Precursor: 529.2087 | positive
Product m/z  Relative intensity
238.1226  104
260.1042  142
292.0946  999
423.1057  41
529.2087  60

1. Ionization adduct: [M+Na]+
2. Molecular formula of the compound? C32H30N2O4
3. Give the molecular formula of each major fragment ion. 292.0946 C16H15NNaO3+, 260.1042 C16H15NNaO+, 238.1226 C16H16NO+
4. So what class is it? Carboxylic acids and derivatives
5. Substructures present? ester, amide, benzene ring
6. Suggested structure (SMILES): c1cccc(C(=O)NC(COC(=O)C(Cc2ccccc2)NC(=O)c2ccccc2)Cc2ccccc2)c1
7. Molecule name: Asperphenamate
8. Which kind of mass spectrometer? Orbitrap ID-X
9. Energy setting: NCE 30%
